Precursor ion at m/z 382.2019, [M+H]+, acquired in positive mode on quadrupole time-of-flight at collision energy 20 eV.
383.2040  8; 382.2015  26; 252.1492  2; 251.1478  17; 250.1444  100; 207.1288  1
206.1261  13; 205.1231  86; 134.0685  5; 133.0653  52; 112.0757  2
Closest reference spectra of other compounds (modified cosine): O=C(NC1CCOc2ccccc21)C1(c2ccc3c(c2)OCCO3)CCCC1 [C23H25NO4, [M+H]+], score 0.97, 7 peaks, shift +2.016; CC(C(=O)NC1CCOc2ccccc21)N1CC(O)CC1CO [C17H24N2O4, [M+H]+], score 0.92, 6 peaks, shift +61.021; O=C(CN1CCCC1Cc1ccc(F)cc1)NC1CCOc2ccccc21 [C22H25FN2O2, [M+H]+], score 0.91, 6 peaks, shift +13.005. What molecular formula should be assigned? C23H27NO4. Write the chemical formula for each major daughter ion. 250.1444 C14H20NO3+, 205.1231 C13H17O2+, 133.0653 C9H9O+. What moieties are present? amide, phenol, methoxy, benzene ring. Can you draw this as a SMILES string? COc1ccc(C2(C(=O)NC3CCc4c(O)cccc43)CCCC2)cc1OC.
